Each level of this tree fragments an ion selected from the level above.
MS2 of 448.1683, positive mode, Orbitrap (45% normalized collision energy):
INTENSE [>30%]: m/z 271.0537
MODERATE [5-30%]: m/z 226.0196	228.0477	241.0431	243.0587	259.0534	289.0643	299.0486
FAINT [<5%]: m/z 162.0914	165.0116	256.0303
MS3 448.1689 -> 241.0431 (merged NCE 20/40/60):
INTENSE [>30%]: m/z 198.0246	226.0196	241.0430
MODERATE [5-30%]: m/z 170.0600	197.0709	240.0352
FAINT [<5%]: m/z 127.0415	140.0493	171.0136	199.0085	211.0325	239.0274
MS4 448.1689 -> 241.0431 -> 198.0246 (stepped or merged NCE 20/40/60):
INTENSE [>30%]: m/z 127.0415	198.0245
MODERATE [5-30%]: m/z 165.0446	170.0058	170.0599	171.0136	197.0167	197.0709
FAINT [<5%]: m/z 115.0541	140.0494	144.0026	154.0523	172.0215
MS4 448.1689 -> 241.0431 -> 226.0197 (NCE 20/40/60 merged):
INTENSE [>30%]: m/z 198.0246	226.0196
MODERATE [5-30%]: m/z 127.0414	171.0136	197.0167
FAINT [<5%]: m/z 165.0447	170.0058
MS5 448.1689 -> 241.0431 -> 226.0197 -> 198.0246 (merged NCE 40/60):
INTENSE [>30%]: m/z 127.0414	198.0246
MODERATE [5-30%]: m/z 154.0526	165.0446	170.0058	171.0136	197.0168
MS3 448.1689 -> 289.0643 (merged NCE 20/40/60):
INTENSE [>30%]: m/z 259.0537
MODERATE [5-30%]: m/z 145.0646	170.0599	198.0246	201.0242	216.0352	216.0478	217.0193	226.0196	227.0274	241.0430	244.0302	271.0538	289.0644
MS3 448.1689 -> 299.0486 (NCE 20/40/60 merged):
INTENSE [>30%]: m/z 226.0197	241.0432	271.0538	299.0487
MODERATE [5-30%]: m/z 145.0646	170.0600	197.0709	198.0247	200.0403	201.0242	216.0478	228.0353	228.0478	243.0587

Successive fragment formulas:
C25H26N3O3S+ -(C12H17NO2)-> C13H9N2OS+ -(C2H3O)-> C11H6N2S+
C25H26N3O3S+ -(C12H17NO2)-> C13H9N2OS+ -(CH3)-> C12H6N2OS+ -(CO)-> C11H6N2S+
C25H26N3O3S+ -(C10H15N)-> C15H11N2O3S+
- Precursor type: [M+H]+
- What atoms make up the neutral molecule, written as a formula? C25H25N3O3S
- SMILES: CCc1cccc(CC)c1NC(=O)Cn1cnc2scc(-c3ccc(OC)cc3)c2c1=O
